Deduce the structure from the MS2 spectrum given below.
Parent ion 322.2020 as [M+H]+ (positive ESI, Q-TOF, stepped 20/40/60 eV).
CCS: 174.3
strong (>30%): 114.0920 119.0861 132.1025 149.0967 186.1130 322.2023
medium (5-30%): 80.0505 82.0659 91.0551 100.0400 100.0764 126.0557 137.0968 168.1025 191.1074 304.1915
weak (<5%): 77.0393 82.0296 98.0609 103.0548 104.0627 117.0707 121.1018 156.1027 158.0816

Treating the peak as [M+H]+ leaves a neutral of 322.2020 - 1.0073 = 321.1947 Da.
Mass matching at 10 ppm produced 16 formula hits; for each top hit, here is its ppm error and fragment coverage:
C18H27NO4 +2.2 ppm, 99%
C12H28N5O3P +5.4 ppm, 73%
C11H24FN7O3 +7.0 ppm, 79%
Chosen: C18H27NO4. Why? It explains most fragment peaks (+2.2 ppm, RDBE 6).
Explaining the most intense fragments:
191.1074 C12H15O2+, loss of C6H13NO2
186.1130 C9H16NO3+, loss of C9H12O
149.0967 C10H13O+, loss of C8H15NO3
132.1025 C6H14NO2+, loss of C12H14O2
119.0861 C9H11+, loss of C9H17NO4
114.0920 C6H12NO+, loss of C12H16O3
82.0659 C5H8N+, loss of C13H20O4
Matched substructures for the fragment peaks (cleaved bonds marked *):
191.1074 *C(=O)CCOc1cc(C)cc(C)c1C
186.1130 *CCC(=O)N1CC(OC)CC1CO
149.0967 *COc1cc(C)cc(C)c1C
132.1025 *N1CC(OC)CC1CO
Structure: COC1CC(CO)N(C(=O)CCOc2cc(C)cc(C)c2C)C1 (C18H27NO4).
